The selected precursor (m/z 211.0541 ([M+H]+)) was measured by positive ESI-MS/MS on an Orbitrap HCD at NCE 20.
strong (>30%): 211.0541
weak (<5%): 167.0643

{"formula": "C9H10N2O2S", "fragments": "167.0643 C8H11N2S+", "smiles": "CCc1nc2sc(C)cn2c1C(=O)O"}
